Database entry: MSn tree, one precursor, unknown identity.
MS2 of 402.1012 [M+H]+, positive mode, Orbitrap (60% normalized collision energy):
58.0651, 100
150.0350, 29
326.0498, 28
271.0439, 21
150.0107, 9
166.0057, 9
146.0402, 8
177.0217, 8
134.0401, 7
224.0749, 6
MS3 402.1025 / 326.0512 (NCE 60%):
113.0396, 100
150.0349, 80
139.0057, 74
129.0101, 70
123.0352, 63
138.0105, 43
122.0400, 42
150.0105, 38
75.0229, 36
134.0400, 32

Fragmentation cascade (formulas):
C20H18ClFN3O3+, minus C3H8O2 gives C17H10ClFN3O+
FORMULA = C20H17ClFN3O3
SMILES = CC(CO)NC(=O)c1cc(-c2ccc(Cl)cc2)nn(-c2cccc(F)c2)c1=O
